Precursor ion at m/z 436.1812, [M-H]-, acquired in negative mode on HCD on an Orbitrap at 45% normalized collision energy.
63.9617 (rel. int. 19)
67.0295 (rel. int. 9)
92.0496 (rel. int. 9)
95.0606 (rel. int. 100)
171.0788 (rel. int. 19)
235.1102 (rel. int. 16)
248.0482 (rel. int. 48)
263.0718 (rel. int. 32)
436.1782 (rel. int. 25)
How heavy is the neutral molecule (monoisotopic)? 437.1885
Elemental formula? C23H27N5O2S
Which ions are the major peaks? 67.0295 C3H3N2-
Elucidated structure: CCCn1c(CCc2cccc(NS(=O)(=O)c3cnn(CC)c3)c2)nc2ccccc21
Identified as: 1-ETHYL-N-{3-[2-(1-PROPYL-1H-1,3-BENZODIAZOL-2-YL)ETHYL]PHENYL}-1H-PYRAZOLE-4-SULFONAMIDE
